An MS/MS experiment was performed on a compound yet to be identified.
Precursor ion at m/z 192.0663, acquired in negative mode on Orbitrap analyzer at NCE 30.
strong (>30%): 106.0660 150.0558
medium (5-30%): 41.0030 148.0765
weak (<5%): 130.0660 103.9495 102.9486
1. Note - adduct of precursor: [M-H]-
2. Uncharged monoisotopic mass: 193.0739
3. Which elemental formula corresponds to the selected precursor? C10H10NO3-
4. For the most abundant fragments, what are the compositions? 150.0558 C8H8NO2-, 106.0660 C7H8N-, 41.0030 C2HO-
5. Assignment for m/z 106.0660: C7H8N-
6. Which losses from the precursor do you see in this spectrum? C2H2O (ketene) to 150.0558
7. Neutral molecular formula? C10H11NO3
8. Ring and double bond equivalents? 6
9. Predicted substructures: carboxylic acid; amide; benzene ring
10. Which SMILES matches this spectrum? CC(=O)Nc1c(C)cccc1C(=O)O
11. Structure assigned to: 2-Acetamido-3-methylbenzoic acid
